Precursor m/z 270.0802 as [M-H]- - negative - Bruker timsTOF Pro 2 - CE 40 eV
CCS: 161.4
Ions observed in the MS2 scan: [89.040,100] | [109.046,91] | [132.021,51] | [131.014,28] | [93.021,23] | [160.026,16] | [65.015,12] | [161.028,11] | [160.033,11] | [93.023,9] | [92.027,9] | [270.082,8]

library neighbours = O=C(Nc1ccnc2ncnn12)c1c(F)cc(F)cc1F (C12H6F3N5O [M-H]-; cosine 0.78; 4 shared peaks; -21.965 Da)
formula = C13H10FN5O
name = 2-fluoro-4-methyl-N-{[1,2,4]triazolo[1,5-a]pyrimidin-7-yl}benzamide
smiles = Cc1ccc(C(=O)Nc2ccnc3ncnn23)c(F)c1
